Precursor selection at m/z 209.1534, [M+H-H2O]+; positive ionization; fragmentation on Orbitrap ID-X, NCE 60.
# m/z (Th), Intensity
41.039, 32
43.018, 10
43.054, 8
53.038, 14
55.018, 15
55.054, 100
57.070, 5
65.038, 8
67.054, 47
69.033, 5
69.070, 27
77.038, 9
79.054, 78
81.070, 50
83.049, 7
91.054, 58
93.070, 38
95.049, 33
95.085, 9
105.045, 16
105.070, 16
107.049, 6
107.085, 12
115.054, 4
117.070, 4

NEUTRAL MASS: 226.1569
PRECURSOR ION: C13H21O2+
FRAGMENTS: 91.054 C7H7+; 79.054 C6H7+; 55.054 C4H7+
FORMULA: C13H22O3
RDBE: 3
CLASS: Furanones
NP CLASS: Polyketides > Miscellaneous polyketides > Miscellaneous polyketides
GROUPS: lactone; alcohol
NAME: (2S)-2-(6-hydroxy-6-methyloctyl)-2H-furan-5-one
SMILES: CCC(C)(O)CCCCCC1C=CC(=O)O1
